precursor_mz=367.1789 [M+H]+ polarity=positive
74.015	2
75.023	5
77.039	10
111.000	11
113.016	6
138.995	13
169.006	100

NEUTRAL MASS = 366.1710
CANDIDATE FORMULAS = C19H27ClN2O3 (+1.6 ppm), C18H32Cl2O3 (-3.4 ppm), C25H22N2O (-4.3 ppm), C17H24ClFN6 (-5.1 ppm), C23H27O2P (-8.9 ppm); 65 CHNOPSFCl formulas within 10 ppm
FORMULA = C19H27ClN2O3
PRECURSOR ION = C19H28ClN2O3+
DIAGNOSTIC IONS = 77.039 = phenyl
GROUPS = amide; tertiary amine; benzene ring; piperidine; aryl chloride
SMILES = c1c(CN2CCC(C(=O)NC(C)C(C)C)CC2)cc(Cl)c2c1OCO2
INSTRUMENT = Bruker timsTOF Pro 2
COLLISION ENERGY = 60 eV
CCS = 191.0
